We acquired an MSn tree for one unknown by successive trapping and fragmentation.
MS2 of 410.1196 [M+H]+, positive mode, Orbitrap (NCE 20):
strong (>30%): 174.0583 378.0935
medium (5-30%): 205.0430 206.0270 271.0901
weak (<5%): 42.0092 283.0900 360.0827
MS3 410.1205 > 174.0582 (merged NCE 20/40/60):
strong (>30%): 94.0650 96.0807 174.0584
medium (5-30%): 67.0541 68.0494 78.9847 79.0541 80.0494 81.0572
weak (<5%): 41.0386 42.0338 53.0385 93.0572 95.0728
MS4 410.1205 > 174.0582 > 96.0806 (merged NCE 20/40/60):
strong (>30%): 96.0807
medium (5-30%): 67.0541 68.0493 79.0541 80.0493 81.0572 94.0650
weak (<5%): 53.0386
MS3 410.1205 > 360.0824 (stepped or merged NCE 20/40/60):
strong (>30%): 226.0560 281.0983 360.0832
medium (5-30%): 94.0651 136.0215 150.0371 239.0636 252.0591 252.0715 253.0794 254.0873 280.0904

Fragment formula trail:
C18H24N3O4S2+ -(C11H12N2O2S)-> C7H12NO2S+ -(CH2O2S)-> C6H10N+
C18H24N3O4S2+ -(CH6O2)-> C17H18N3O2S2+
formula: C18H23N3O4S2
smiles: COC1(CNC(=O)c2csc(-c3ccccc3)n2)CCN(S(C)(=O)=O)CC1
